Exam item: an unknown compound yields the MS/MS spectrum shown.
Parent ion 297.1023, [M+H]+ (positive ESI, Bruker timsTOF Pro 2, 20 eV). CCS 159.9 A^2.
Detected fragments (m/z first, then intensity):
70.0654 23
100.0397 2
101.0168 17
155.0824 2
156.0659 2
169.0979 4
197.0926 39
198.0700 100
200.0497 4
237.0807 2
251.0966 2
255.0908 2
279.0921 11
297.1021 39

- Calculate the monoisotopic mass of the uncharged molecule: 296.0943
- Give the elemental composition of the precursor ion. C12H17N4O3S+
- Exercise: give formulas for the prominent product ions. 279.0921 C12H15N4O2S+, 198.0700 C8H12N3OS+, 197.0926 C9H13N2O3+, 101.0168 C3H5N2S+, 70.0654 C4H8N+
- Peak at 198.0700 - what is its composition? C8H12N3OS+
- Can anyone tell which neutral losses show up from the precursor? H2O (water) to 279.0921
- Any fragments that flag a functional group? 70.0654 = pyrrolinium (proline/pyrrolidine immonium)
- Deduce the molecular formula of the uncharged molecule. C12H16N4O3S
- Compute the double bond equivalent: 7
- What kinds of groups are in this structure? amide, pyrrolidine, thiazole
- Which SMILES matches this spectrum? N1(C(=O)CNC(C)=O)CCCC1C(=O)Nc1nccs1
